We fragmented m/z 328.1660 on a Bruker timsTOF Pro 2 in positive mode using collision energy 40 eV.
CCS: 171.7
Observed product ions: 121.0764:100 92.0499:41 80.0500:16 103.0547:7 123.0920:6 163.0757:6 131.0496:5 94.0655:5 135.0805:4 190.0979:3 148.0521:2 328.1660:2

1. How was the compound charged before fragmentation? [M+H]+
2. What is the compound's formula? C18H21N3O3
3. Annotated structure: C(c1ccncc1)N(C)C(=O)NC1COc2c(cccc2OC)C1
4. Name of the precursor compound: 3-(8-methoxy-3,4-dihydro-2H-1-benzopyran-3-yl)-1-methyl-1-[(pyridin-4-yl)methyl]urea
